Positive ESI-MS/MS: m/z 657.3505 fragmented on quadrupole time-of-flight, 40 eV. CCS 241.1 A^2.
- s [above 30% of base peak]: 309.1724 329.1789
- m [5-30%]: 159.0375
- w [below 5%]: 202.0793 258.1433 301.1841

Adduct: [2M+H]+
Neutral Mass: 328.1711
Formula: C15H22F2N4O2
Smiles: CC(C)CN1CCN(C(=O)c2cnn(C)c2C(F)F)C(C)C1=O
Name: 4-[5-(difluoromethyl)-1-methyl-1H-pyrazole-4-carbonyl]-3-methyl-1-(2-methylpropyl)piperazin-2-one
